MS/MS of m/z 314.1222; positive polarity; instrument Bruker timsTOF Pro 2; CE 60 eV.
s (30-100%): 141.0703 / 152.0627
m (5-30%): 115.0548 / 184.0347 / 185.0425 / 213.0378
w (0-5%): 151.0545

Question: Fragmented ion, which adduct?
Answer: [M+H]+
Question: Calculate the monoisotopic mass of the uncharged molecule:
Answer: 313.1136
Question: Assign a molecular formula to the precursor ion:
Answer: C18H20NO2S+
Question: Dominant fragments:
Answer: 213.0378 C13H9OS+; 185.0425 C12H9S+; 184.0347 C12H8S+
Question: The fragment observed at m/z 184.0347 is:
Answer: C12H8S+
Question: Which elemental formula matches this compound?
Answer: C18H19NO2S
Question: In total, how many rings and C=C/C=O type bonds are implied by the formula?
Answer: 10
Question: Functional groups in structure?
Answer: amide; alcohol; benzene ring; piperidine; thiophene
Question: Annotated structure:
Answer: O=C(c1cc2c(s1)-c1ccccc1CC2)N1CCC(O)CC1
